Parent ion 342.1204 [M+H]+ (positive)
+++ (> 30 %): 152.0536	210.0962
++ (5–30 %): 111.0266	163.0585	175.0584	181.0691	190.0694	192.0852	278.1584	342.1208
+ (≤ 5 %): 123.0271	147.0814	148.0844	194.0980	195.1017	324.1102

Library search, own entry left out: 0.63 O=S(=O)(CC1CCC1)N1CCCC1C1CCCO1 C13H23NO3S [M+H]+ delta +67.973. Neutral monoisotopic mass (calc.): 341.1119. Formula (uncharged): C16H23NO3S2. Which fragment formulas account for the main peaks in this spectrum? 210.0962 C11H16NOS+; 163.0585 C10H11S+; 152.0536 C8H10NS+. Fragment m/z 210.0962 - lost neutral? C5H8O2S. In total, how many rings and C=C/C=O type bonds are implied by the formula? 6. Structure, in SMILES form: O=S(=O)(CC1CCC1)N1CCC2(CC1)OCCc1ccsc12. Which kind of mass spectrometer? Bruker timsTOF Pro 2. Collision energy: 20 eV.
